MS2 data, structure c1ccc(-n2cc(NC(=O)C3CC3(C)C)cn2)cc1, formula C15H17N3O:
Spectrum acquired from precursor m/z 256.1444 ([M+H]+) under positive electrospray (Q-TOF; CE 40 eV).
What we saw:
pk 67.0542 5 = C5H7+
pk 69.0699 17 = C5H9+
pk 77.0389 18 = C6H5+
pk 79.0543 15 = C6H7+
pk 97.0650 100 = C6H9O+
pk 104.0497 17
pk 106.0655 26
pk 116.0495 17
pk 118.0646 5
pk 130.0649 4
pk 131.0610 10
pk 133.0762 17
pk 143.0606 16 = C9H7N2+
pk 145.0765 9 = C9H9N2+
pk 158.0703 5 = C9H8N3+
pk 160.0870 13 = C9H10N3+
pk 171.0555 10 = C10H7N2O+
pk 172.0872 14 = C10H10N3+
pk 186.0667 8 = C10H8N3O+
pk 188.0810 7 = C10H10N3O+
